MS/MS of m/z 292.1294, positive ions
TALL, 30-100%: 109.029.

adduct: [M+H]+
candidate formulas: C14H17N3O4 (+0.7 ppm), C12H22FN3S2 (-6.2 ppm), C14H17F4NO (-8.6 ppm); 24 CHNOPSFCl formulas within 10 ppm
formula: C14H17N3O4
smiles: Cc1noc(C2C(C)OCCN2C(=O)c2ccoc2C)n1
name: (2R,3S)-2-methyl-3-(3-methyl-1,2,4-oxadiazol-5-yl)-4-(2-methylfuran-3-carbonyl)morpholine
instrument: Bruker timsTOF Pro 2
collision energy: 40 eV
ccs: 162.3
